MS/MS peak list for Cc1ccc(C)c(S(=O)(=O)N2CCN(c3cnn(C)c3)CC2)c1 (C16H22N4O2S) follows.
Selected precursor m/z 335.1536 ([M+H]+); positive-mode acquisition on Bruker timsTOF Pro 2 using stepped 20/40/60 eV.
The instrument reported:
"M/Z","intensity"
"109.065","3"
"124.088","100"
"166.122","70"
"335.155","20"
CCS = 178.9
